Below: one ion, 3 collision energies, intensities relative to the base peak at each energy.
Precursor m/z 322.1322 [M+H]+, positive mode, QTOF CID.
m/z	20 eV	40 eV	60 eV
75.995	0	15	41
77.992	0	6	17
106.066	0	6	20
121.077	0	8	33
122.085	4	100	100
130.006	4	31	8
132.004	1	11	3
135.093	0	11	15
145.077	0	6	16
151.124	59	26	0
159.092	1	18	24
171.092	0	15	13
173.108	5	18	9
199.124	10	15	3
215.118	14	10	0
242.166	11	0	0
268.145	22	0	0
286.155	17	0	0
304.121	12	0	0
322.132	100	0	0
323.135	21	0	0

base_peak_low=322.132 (C16H21ClN3O2+); base_peak_high=122.085 (C7H10N2+)
- Fragment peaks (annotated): 304.121 C16H19ClN3O+, 286.155 C16H20N3O2+, 268.145 C16H18N3O+, 242.166 C15H20N3+, 215.118 C13H15N2O+, 199.124 C13H15N2+, 173.108 C11H13N2+, 171.092 C11H11N2+
- Neutral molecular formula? C16H20ClN3O2
- Proposed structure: CCNc1cc(C)ccc1NC(=O)CCc1c(C)noc1Cl
- Name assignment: 3-(5-chloro-3-methyl-1,2-oxazol-4-yl)-N-[2-(ethylamino)-4-methylphenyl]propanamide
